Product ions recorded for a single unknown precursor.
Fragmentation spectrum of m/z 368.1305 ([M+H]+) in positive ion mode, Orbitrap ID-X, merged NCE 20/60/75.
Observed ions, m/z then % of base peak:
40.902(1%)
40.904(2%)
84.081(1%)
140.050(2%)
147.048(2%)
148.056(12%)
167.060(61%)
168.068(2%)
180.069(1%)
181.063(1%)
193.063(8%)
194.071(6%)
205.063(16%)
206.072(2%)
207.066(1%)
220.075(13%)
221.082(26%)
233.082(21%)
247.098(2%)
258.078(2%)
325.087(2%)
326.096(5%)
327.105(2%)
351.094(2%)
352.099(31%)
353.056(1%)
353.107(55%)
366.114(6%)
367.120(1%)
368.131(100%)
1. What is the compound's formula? C22H14FN5
2. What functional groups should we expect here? benzene ring, pyridine, indole, imidazole, aryl fluoride
3. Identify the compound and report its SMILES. c1ccc2c(n1)c1ncccc1c1nc(-c3c(C)[nH]c4ccc(F)cc34)[nH]c21
